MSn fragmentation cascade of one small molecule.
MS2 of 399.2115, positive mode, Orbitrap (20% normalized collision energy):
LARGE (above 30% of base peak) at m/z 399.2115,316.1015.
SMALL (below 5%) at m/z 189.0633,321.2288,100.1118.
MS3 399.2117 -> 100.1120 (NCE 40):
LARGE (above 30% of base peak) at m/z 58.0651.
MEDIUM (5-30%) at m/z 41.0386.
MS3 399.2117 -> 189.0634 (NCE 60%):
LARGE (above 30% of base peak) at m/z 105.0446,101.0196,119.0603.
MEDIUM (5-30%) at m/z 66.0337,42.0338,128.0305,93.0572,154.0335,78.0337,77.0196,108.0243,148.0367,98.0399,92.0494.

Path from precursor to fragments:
C18H26F3N6O+ -(C12H12F3N5O)-> C6H14N+
C18H26F3N6O+ -(C10H18N4O)-> C8H8F3N2+
- Ionized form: [M+H]+
- What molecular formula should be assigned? C18H25F3N6O
- Structure, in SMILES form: CCCN(CCC)C(=O)c1cc2n(n1)C(C(F)(F)F)CC(c1cnn(C)c1)N2
